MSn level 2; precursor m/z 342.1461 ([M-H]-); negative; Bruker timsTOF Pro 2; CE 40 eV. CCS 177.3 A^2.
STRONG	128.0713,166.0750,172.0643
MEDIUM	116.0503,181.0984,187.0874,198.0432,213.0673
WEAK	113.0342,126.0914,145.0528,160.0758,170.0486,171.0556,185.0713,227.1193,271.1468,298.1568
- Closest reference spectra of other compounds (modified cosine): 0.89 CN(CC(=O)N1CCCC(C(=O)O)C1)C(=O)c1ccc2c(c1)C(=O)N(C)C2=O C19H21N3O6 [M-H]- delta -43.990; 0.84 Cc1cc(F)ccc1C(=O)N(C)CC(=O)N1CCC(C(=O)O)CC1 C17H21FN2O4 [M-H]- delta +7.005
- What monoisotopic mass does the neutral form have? 343.1532
- Candidate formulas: C18H21N3O4 (+0.5 ppm), C17H24F2NO2P (+6.1 ppm), C12H23F2N3O6 (-6.2 ppm), C13H27F2N3OS2 (-8.7 ppm), C14H25N5OS2 (+9.7 ppm); 51 CHNOPSFCl formulas within 10 ppm
- Write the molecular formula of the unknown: C18H21N3O4
- Write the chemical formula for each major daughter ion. 213.0673 C12H9N2O2-, 198.0432 C11H6N2O2-, 187.0874 C11H11N2O-, 181.0984 C9H13N2O2-, 172.0643 C10H8N2O-, 166.0750 C8H10N2O2-, 128.0713 C6H10NO2-, 116.0503 C8H6N-
- SMILES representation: C(C#N)c1cccc(C(=O)N(C)CC(=O)N2CCCC(C(=O)O)C2)c1
